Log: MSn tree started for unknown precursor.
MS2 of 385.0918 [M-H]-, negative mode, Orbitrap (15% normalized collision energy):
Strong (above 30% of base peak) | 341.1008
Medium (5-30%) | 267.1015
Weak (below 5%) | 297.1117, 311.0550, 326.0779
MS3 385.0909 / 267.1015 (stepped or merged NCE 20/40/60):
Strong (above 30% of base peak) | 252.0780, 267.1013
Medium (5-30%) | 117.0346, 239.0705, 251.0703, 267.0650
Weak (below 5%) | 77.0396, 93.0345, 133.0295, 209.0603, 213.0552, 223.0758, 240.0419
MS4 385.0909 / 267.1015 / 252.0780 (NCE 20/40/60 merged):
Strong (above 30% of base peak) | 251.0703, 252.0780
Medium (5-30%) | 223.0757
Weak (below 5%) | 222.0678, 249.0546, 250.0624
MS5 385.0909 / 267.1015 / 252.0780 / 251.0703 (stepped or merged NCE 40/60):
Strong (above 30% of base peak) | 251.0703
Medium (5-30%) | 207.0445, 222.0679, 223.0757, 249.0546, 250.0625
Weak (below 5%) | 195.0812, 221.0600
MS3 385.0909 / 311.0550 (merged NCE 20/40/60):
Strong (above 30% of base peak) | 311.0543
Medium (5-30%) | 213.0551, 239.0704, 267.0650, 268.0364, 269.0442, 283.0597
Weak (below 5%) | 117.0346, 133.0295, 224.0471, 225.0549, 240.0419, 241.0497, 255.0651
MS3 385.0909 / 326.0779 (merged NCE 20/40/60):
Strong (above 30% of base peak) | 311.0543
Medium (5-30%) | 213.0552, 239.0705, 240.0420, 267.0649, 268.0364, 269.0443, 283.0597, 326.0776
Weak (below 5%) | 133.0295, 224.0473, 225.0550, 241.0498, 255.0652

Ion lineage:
C20H17O8-, minus C3H2O5 gives C17H15O3-, minus CH3 gives C16H12O3-, minus H gives C16H11O3-
C20H17O8-, minus C3H6O2 gives C17H11O6-
C20H17O8-, minus C2H3O2 gives C18H14O6-
formula: C20H18O8
smiles: COc1cc(-c2ccc(O)cc2)c(OC)c(O)c1C1=CC(=O)OC1CC(=O)O
name: Terphenolide
